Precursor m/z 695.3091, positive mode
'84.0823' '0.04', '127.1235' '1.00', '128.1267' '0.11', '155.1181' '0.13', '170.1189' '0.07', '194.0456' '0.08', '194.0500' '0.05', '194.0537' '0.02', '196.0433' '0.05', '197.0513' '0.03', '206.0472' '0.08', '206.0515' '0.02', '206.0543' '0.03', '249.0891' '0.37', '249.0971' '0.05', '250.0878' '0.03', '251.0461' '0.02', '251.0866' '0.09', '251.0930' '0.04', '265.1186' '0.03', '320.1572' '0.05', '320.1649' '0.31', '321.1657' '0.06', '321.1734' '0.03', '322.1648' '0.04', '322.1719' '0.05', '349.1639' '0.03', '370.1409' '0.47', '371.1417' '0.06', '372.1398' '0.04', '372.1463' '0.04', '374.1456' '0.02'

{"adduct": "[2M+H]+", "formula": "C17H22ClN5O", "fragments": "206.0472 C10H9ClN3+; 155.1181 C8H15N2O+; 127.1235 C7H15N2+; 84.0823 C5H10N+", "rdbe": "9", "smiles": "CCC1C(=O)NCCCN1Cc1nnc(-c2ccc(Cl)cc2)n1C", "instrument": "Bruker timsTOF Pro 2", "collision_energy": "60 eV", "ccs": "257.8"}
